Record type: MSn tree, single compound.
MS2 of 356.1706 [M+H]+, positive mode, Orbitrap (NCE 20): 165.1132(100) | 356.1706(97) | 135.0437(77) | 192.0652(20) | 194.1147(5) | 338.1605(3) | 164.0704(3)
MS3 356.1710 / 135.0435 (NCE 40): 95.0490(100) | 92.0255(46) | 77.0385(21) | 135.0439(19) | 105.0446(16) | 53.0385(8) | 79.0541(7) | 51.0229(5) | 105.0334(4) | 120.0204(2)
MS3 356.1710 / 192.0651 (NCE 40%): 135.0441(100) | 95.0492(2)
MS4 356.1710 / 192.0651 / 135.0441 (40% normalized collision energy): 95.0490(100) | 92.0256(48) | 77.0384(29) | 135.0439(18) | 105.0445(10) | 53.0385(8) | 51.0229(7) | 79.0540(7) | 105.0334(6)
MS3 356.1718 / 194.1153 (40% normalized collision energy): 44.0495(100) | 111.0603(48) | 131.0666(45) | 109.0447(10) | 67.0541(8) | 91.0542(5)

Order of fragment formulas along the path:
C18H22N5O3+, minus C10H15N5O gives C8H7O2+
C18H22N5O3+, minus C8H12N4 gives C10H10NO3+, minus C2H3NO gives C8H7O2+
C18H22N5O3+, minus C9H8NO2 gives C9H14N4O+
FORMULA: C18H21N5O3
SMILES: C1(c2nnc3n2CCN(C(=O)CNC(=O)c2ccccc2OC)C3)CC1
